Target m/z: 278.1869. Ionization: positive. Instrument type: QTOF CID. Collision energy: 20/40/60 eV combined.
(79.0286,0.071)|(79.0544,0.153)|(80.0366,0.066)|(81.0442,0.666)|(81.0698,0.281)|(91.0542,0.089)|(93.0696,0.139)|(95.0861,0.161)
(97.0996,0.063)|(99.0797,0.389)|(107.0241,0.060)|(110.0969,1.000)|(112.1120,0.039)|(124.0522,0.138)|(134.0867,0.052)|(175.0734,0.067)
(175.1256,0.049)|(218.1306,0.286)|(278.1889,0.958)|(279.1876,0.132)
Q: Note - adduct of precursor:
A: [M+H]+
Q: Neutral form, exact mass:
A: 277.1790
Q: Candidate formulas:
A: C8H23N9S (-0.3 ppm), C15H23N3O2 (+2.2 ppm), C13H28NO3P (-3.8 ppm); 7 CHNOPSFCl formulas within 10 ppm
Q: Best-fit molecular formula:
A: C15H23N3O2
Q: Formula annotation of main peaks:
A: 218.1306 C12H16N3O+, 110.0969 C7H12N+, 99.0797 C6H11O+, 95.0861 C7H11+, 93.0696 C7H9+, 81.0698 C6H9+, 81.0442 C4H5N2+, 79.0544 C6H7+
Q: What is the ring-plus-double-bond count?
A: 6
Q: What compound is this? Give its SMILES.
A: CCCOC1(CNC(=O)c2cnccn2)CCCCC1
